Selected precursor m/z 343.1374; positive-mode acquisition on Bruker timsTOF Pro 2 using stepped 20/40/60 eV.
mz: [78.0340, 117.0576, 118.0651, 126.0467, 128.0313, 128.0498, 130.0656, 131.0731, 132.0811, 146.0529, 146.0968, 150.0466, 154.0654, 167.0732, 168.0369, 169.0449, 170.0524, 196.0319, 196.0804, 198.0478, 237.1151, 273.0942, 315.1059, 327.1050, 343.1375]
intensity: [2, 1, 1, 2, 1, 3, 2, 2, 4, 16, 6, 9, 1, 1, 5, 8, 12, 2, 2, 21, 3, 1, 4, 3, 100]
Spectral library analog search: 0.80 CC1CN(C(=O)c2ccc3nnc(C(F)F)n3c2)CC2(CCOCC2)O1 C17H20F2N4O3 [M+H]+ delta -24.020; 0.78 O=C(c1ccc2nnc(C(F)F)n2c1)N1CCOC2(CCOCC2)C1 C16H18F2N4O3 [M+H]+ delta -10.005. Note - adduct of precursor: [M+H]+. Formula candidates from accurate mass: C18H16F2N4O (+2.6 ppm), C14H22ClF3N2O2 (-6.0 ppm), C17H26O3S2 (-6.5 ppm), C17H18N4O4 (-7.8 ppm), C13H19FN6O2S (+7.9 ppm); 67 CHNOPSFCl formulas within 10 ppm. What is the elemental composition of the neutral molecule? C18H16F2N4O. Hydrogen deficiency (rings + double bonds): 12. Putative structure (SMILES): CC1CCN(C(=O)c2ccc3nnc(C(F)F)n3c2)c2ccccc21.
